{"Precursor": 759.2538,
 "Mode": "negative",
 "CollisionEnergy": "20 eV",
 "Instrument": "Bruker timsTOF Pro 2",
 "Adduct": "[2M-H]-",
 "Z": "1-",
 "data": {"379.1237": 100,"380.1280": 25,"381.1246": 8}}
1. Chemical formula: C20H20N4O2S
2. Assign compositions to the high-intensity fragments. 379.1237 C20H19N4O2S-
